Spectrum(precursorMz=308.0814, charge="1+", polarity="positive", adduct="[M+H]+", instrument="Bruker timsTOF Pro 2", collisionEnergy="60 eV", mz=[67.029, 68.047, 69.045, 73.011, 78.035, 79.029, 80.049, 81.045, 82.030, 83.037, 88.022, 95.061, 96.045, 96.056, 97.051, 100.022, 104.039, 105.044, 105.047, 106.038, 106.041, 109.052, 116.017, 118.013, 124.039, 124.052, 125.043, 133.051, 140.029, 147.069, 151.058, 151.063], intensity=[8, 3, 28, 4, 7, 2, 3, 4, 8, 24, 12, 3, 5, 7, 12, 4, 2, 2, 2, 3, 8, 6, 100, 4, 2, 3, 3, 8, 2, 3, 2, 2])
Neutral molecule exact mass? 307.0739. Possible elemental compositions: C12H13N5O3S (+0.7 ppm), C18H14NO2P (-6.8 ppm), C6H13ClF3N7O2 (-9.8 ppm); 60 CHNOPSFCl formulas within 10 ppm. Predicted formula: C12H13N5O3S. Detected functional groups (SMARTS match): thiazole. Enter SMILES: Cc1nc(Cc2noc(CCn3c(C)csc3=O)n2)no1.
